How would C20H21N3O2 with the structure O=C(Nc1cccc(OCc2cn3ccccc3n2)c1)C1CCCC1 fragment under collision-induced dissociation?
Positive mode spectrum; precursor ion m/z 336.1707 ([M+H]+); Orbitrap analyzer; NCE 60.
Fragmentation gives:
105.0444 (I=219) | 131.0601 (I=999) "C8H7N2+" | 132.0679 (I=122) "C8H8N2+" | 148.0517 (I=32) "C9H8O2+" | 158.0712 (I=74)
